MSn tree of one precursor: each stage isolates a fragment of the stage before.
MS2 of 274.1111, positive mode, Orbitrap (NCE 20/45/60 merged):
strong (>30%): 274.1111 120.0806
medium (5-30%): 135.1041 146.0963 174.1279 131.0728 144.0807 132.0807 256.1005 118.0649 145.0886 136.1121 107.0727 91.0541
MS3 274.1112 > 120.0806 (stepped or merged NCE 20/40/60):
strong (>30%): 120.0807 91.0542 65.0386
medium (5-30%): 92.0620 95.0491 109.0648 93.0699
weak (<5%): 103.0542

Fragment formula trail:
C12H20NO4S+ -(C4H10O4S)-> C8H10N+
{"adduct": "[M+H]+", "formula": "C12H19NO4S", "class": "Benzenoids > Benzene and substituted derivatives > Toluenes", "smiles": "CCN(CC(O)CS(=O)(=O)O)c1cccc(C)c1", "name": "N-Ethyl-N-(2-hydroxy-3-sulfopropyl)-3-toluidine"}
